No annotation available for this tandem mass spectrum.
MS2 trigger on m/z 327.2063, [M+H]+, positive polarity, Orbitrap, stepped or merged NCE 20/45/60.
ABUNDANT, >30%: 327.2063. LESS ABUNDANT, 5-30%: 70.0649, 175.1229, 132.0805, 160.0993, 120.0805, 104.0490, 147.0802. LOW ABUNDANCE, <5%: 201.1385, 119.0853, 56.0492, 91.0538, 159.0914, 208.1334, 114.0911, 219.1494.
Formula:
C20H26N2O2
Propose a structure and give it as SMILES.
c1ccc(N2CCN(CC(O)COc3ccc(C)cc3)CC2)cc1
Which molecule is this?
1-(4-methylphenoxy)-3-(4-phenylpiperazin-1-yl)propan-2-ol
